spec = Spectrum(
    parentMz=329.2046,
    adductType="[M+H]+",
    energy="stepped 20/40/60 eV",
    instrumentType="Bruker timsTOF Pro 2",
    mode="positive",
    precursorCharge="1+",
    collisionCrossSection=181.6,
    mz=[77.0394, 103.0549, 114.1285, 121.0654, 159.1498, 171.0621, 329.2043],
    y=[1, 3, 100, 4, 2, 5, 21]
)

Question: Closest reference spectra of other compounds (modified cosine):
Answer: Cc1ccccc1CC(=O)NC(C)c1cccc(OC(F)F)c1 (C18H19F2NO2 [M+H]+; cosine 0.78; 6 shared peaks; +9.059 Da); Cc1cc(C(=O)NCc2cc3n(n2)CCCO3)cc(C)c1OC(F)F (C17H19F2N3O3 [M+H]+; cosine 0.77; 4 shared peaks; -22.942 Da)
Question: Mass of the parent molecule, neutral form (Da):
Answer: 328.1962
Question: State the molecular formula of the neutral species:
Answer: C17H26F2N2O2
Question: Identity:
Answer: N-{1-[3-(difluoromethoxy)phenyl]ethyl}-4,4-dimethyl-2-(methylamino)pentanamide
Question: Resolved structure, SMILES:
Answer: c1ccc(OC(F)F)cc1C(C)NC(=O)C(CC(C)(C)C)NC
